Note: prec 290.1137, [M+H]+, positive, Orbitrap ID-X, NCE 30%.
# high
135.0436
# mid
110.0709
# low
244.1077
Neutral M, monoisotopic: 289.1063. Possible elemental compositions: C14H15N3O4 (+0.6 ppm), C7H21ClN5O3P (-2.2 ppm), C9H16ClN7O2 (+3.5 ppm), C15H11N7 (-4.0 ppm); 15 CHNOPSFCl formulas within 5 ppm. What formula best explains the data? C14H15N3O4. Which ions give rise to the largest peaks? 244.1077 C13H14N3O2+, 135.0436 C8H7O2+, 110.0709 C5H8N3+. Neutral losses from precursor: CH2O2 (formic acid (or H2O + CO)) to 244.1077. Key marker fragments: 135.0436 = methylenedioxybenzyl or methoxybenzoyl; 110.0709 = histidine immonium. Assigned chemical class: Organic acids and derivatives > Carboxylic acids and derivatives > Amino acids, peptides, and analogues. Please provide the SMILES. COc1ccc(C(=O)NC(Cc2cnc[nH]2)C(=O)O)cc1.
